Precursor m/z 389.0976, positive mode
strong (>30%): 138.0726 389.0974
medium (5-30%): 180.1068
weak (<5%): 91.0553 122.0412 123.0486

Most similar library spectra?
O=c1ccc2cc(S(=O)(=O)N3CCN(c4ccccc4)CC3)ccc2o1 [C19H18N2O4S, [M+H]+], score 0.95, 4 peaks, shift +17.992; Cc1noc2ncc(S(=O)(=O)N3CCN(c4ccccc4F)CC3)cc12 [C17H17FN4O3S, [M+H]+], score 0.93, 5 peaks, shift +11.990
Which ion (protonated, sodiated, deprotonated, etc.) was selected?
[M+H]+
Candidate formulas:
C19H17FN2O4S (+2.6 ppm), C15H26Cl2O5S (+6.5 ppm), C13H22F2N2O5S2 (-9.0 ppm), C11H22ClF4N2O4P (-9.9 ppm); 182 CHNOPSFCl formulas within 10 ppm
Empirical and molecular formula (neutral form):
C19H17FN2O4S
Fragment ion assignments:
138.0726 C8H9FN+
Seeing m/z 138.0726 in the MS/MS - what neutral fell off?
C11H9NO4S
Can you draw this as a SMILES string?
c1(N2CCN(S(=O)(=O)c3ccc4oc(=O)ccc4c3)CC2)ccccc1F
Instrument:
Bruker timsTOF Pro 2
Which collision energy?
20/40/60 eV combined
CCS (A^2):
190.0
